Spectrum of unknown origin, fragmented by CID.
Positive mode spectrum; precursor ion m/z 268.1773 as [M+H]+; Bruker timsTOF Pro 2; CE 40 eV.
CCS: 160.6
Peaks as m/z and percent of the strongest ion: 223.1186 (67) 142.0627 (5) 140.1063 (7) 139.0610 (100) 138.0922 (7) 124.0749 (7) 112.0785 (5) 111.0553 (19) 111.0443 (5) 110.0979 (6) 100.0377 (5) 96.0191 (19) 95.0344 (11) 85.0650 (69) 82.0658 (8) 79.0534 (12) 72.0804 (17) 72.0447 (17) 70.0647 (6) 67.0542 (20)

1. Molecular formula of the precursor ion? C12H22N5O2+
2. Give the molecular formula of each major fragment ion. 111.0553 C5H7N2O+, 96.0191 C3H2N3O+, 85.0650 C5H9O+, 72.0804 C4H10N+, 67.0542 C5H7+
3. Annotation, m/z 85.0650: C5H9O+
4. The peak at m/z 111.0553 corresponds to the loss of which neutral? C7H15N3O
5. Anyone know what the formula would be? C12H21N5O2
6. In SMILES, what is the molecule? C1COC(CN(CCN(C)C)C(=O)c2c[nH]nn2)C1
